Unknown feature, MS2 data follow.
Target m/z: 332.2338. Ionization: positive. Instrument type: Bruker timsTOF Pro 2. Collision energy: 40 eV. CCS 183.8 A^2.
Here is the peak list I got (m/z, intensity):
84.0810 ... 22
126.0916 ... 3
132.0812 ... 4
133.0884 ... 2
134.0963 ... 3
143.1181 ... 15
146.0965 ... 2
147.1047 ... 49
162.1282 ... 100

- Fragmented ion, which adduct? [M+H]+
- So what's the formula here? C19H29N3O2
- Which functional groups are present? amide, aniline nitrogen, benzene ring, piperidine
- Output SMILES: CCc1ccc(CC)c(NCC(=O)N2CCCC(NC(C)=O)C2)c1
